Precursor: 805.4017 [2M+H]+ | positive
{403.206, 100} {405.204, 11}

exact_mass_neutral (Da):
402.1977
So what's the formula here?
C22H30N2O3S
Give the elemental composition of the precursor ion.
C44H61N4O6S2+
Instrument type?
Bruker timsTOF Pro 2
Collision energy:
20 eV
CCS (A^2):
282.2
